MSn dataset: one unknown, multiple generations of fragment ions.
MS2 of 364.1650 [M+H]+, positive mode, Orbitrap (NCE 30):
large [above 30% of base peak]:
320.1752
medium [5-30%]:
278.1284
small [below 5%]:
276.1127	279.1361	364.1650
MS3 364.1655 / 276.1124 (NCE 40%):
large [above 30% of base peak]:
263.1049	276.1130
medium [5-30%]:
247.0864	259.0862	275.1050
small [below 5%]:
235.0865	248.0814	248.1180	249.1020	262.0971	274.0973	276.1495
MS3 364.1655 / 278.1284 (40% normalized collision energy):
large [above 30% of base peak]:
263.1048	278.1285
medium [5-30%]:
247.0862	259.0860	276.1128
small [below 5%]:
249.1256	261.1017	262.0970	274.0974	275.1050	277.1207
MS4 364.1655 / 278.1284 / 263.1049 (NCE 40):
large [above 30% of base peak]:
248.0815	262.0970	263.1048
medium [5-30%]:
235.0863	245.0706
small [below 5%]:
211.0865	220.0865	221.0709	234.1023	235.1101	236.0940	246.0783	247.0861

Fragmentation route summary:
C21H22N3O3+, minus C4H8O2 gives C17H14N3O+
C21H22N3O3+, minus C4H6O2 gives C17H16N3O+, minus CH3 gives C16H13N3O+
Question: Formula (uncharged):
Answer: C21H21N3O3
Question: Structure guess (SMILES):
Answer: CNc1ncc(-c2ccc3c(=O)c(C(=O)O)cn(C4CC4)c3c2C)cc1C
Question: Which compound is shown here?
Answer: Ozenoxacin
